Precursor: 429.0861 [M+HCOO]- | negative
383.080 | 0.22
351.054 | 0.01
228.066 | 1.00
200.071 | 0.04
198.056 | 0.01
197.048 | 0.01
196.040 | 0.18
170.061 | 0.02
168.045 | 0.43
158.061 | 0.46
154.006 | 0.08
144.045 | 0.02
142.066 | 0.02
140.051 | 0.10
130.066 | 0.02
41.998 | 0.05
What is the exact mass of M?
384.0877
Which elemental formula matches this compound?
C20H17ClN2O4
Formula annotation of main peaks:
383.080 C20H16ClN2O4-; 228.066 C13H10NO3-; 196.040 C12H6NO2-; 168.045 C11H6NO-; 158.061 C10H8NO-; 154.006 C7H5ClNO-; 140.051 C10H6N-; 41.998 CNO-
Best-matching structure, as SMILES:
COC(=O)C(Cc1cc(=O)[nH]c2ccccc12)NC(=O)c1ccc(Cl)cc1
Known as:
Rebamipide methyl ester
Instrument:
Orbitrap ID-X, MSn scans merged into one pseudo-MS2
Energy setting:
NCE 15/20/40/60 merged
